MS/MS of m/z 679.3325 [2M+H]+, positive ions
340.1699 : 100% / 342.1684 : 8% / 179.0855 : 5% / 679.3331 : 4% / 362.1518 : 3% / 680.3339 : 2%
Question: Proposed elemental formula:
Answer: C16H25N3O3S
Question: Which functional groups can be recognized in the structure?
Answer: sulfonamide; urea; benzene ring; piperidine
Question: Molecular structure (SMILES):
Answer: Cc1ccccc1CCNC(=O)NC1CCCN(S(C)(=O)=O)C1
Question: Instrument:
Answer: Bruker timsTOF Pro 2
Question: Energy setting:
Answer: 20 eV
Question: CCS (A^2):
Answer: 249.2
